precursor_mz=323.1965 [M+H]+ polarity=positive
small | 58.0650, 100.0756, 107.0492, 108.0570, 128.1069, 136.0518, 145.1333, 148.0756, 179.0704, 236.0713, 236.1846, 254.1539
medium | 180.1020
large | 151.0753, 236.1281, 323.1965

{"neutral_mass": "322.1893", "formula": "C17H26N2O4", "smiles": "COc1ccc(CC(=O)NCCCN2CCOCC2)cc1OC", "name": "2-(3,4-dimethoxyphenyl)-N-[3-(4-morpholinyl)propyl]acetamide", "instrument": "Orbitrap ID-X", "collision_energy": "stepped or merged NCE 20/30/60"}
